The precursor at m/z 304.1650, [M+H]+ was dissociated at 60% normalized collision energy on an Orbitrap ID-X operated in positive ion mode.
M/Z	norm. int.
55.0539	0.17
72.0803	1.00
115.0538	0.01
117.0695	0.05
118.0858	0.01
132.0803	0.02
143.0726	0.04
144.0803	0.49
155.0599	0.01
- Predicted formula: C16H21N3O3
- What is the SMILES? C(=O)(O)C(NC(=O)NCCc1c[nH]c2ccccc12)C(C)C
